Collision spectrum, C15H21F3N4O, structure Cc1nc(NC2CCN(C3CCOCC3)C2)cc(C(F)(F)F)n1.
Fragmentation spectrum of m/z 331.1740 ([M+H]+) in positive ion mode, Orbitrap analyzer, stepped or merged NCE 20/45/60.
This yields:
moz: [43.018, 55.054, 57.070, 67.054, 70.065, 82.065, 84.080, 110.096, 202.059, 230.090, 247.116, 259.117, 331.174]
abundance: [47, 89, 47, 94, 104, 134, 26, 40, 76, 122, 71, 21, 1000]
assignment: ["C2H3O+", "C4H7+", "C4H9+", "C5H7+", "C4H8N+", "C5H8N+", "C5H10N+", "C7H12N+", "C8H7F3N3+", "C10H11F3N3+", "C10H14F3N4+", "C11H14F3N4+", "C15H22F3N4O+"]
